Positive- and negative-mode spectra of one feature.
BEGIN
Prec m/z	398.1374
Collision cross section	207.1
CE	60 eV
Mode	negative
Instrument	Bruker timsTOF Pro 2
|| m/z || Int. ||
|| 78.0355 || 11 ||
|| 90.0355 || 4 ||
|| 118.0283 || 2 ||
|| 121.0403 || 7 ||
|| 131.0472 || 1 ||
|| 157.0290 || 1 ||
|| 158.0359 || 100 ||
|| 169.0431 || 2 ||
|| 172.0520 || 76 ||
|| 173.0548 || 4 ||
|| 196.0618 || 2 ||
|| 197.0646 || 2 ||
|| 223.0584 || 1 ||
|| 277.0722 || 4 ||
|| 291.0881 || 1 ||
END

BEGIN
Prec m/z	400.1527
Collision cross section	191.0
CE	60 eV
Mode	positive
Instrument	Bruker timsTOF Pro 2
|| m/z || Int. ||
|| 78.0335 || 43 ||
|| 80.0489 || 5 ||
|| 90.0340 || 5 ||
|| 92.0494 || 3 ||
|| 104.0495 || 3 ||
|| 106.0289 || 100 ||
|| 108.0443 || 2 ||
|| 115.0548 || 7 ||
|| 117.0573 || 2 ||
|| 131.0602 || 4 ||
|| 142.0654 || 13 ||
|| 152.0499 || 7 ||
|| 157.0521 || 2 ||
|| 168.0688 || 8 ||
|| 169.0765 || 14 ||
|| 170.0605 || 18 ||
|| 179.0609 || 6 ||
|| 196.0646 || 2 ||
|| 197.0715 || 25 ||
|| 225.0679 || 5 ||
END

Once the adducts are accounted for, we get 399.1447 from 398.1374 as [M-H]-, 399.1454 from 400.1527 as [M+H]+.
formula	C21H17N7O2
fragments	from the [M+H]+ precursor, 197.0715 C12H9N2O+; 169.0765 C11H9N2+; 168.0688 C11H8N2+; 106.0289 C6H4NO+; 78.0335 C5H4N+
smiles	Cc1nnnn1-c1cccc(NC(=O)c2cccc(NC(=O)c3cccnc3)c2)c1
